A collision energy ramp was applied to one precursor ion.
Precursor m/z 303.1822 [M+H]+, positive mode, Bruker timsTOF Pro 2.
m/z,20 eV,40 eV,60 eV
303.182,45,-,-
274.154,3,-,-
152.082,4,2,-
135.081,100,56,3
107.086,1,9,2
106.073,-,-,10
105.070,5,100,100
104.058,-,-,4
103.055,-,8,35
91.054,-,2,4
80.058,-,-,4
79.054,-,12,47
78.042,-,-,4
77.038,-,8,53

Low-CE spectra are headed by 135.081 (C9H11O+); high-CE spectra are headed by 105.070 (C8H9+).
{"formula": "C16H22N4O2", "smiles": "COc1ccc(C)cc1CNCC1CCOC1c1ncn[nH]1"}
